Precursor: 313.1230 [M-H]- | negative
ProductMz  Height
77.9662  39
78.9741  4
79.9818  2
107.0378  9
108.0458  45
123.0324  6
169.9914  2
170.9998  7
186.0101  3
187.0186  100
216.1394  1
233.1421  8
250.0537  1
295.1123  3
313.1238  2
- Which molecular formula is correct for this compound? C14H22N2O4S
- What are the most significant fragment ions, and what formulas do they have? 187.0186 C6H7N2O3S-; 108.0458 C6H6NO-; 77.9662 NO2S-
- Structure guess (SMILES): O=S(N)(=O)c1ccc(O)c(NC(=O)C(CCC)CCC)c1
- Compound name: N-(2-hydroxy-5-sulfamoylphenyl)-2-propylpentanamide
- Instrument: Bruker timsTOF Pro 2
- Which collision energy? 40 eV
- CCS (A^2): 181.1
